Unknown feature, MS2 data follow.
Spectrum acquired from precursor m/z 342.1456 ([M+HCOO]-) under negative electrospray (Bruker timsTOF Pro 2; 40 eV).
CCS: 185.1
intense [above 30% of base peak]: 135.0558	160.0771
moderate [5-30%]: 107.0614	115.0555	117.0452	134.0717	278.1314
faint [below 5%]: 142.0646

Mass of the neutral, [M+HCOO]- basis: 342.1456 - 44.9982 = 297.1474 Da
Exam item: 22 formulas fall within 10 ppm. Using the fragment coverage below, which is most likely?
C17H19N3O2 -1.1 ppm, 100%
C10H16FN9O +4.1 ppm, 100%
C15H18F3N3 +7.1 ppm, 100%
Fragment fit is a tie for C17H19N3O2 and C15H18F3N3. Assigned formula C17H19N3O2 (-1.1 ppm, RDBE 10).
Interpretation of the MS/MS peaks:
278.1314 C17H16N3O-, loss of CH4O3
160.0771 C10H10NO-, loss of C8H10N2O3
135.0558 C7H7N2O-, loss of C11H13NO3
134.0717 C7H8N3-, loss of C11H12O4
117.0452 C7H5N2-, loss of C11H15NO4
115.0555 C9H7-, loss of C9H13N3O4
107.0614 C6H7N2-, loss of C12H13NO4
Each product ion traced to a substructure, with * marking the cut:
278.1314 *C1CC(NC(=O)C2Cc3ccccc3C2)C1n1cccn1
160.0771 *NC(=O)C1Cc2ccccc2C1
135.0558 *C1CC(O)C1n1cccn1
134.0717 *NC1CC(*)C1n1cccn1
The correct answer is N-[(1S,2R,3R)-3-hydroxy-2-(1H-pyrazol-1-yl)cyclobutyl]-2,3-dihydro-1H-indene-2-carboxamide, C17H19N3O2, SMILES O=C(NC1CC(O)C1n1cccn1)C1Cc2ccccc2C1.
